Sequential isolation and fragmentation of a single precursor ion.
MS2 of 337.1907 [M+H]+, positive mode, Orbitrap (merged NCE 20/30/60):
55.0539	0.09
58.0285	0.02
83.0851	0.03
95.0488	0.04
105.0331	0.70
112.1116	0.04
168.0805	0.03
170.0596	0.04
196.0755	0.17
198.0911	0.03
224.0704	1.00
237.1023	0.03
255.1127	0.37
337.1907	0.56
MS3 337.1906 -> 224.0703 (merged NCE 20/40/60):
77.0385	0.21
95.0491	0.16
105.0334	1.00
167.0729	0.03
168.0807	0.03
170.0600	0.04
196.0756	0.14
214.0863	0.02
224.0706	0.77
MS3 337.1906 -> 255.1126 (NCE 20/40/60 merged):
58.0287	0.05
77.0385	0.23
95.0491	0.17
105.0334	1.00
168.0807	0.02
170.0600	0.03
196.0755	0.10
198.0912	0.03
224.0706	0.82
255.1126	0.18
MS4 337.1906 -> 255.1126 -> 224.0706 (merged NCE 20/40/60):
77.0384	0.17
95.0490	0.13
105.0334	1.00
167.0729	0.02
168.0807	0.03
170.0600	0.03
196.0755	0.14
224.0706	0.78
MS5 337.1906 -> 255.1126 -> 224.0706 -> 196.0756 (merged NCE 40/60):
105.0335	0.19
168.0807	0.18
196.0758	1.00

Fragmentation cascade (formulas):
C21H25N2O2+ -(C7H15N)-> C14H10NO2+
C21H25N2O2+ -(C6H10)-> C15H15N2O2+ -(CH5N)-> C14H10NO2+ -(CO)-> C13H10NO+
formula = C21H24N2O2
smiles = O=C(c1cccc(NC(=O)c2ccccc2)c1)N(C)C1CCCCC1
name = 3-(benzoylamino)-N-cyclohexyl-N-methylbenzamide
